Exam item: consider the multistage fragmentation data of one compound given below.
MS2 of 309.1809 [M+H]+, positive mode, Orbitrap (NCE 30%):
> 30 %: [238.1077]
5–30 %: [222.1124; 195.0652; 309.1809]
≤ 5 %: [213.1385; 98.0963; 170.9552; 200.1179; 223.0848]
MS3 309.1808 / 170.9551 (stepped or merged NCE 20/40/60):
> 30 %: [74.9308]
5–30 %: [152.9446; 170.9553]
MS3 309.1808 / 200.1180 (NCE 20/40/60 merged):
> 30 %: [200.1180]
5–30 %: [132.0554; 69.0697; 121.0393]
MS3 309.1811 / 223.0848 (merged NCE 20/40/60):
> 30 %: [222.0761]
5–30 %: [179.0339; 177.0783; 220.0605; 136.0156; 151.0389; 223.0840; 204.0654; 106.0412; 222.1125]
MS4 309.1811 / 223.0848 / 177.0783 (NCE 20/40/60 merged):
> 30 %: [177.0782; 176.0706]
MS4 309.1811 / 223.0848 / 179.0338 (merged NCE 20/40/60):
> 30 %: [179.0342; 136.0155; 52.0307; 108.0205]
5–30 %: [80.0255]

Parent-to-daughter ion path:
C16H25N2O4+, minus C5H12N gives C11H13NO4+, minus CH2O2 gives C10H11NO2+
C16H25N2O4+, minus C5H12N gives C11H13NO4+, minus C2H6N gives C9H7O4+
{"formula": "C16H24N2O4", "smiles": "COc1cc(C(=O)NCCN2CCCC2)cc(OC)c1OC"}
